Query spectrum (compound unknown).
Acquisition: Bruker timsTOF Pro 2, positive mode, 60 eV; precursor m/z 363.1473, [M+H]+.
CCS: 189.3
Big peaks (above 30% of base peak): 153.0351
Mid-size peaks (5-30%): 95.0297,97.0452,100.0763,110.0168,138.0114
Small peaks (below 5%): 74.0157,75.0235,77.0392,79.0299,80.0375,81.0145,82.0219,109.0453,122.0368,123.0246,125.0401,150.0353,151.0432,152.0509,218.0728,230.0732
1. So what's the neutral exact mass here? 362.1390
2. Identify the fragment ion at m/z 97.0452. C6H6F+
3. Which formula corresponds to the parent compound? C17H19FN4O4
4. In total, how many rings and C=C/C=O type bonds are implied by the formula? 10
5. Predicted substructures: amide, methoxy, benzene ring, morpholine, pyrazole, aryl fluoride
6. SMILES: COc1cccc(F)c1C(=O)Nc1ccn(CC(=O)N2CCOCC2)n1
7. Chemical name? 2-fluoro-6-methoxy-N-{1-[2-(morpholin-4-yl)-2-oxoethyl]-1H-pyrazol-3-yl}benzamide
